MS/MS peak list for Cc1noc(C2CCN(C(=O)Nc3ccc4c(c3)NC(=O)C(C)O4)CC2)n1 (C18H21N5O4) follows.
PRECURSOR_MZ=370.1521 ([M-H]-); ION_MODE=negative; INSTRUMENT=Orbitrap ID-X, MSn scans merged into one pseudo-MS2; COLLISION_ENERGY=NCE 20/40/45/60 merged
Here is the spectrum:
S, over 30% at m/z 41.9984 [CNO-] 148.0280 [C7H4N2O2-] 149.0358 [C7H5N2O2-] 203.0460 [C10H7N2O3-] 160.0405 [C9H6NO2-].
M, 5 to 30% at m/z 370.1516 [C18H20N5O4-] 159.0200 [C8H3N2O2-] 175.0513 [C9H7N2O2-].
